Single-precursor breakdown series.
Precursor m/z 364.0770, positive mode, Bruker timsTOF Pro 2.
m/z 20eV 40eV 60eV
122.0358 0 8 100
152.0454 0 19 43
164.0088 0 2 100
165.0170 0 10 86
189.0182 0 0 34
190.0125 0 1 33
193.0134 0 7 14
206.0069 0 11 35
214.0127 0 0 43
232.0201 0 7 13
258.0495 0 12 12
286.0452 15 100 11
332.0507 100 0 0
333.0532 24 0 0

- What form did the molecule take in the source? [M+H]+
- Top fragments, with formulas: 332.0507 C15H11FN3O3S+, 286.0452 C14H9FN3OS+, 258.0495 C13H9FN3S+, 206.0069 C10H5FNOS+, 193.0134 C10H6FOS+, 190.0125 C10H5FNS+, 165.0170 C9H6FS+, 152.0454 C6H6N3O2+
- Neutral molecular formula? C16H14FN3O4S
- Annotation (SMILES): COCc1c(C(=O)Nc2ccn(CC(=O)O)n2)sc2cccc(F)c12
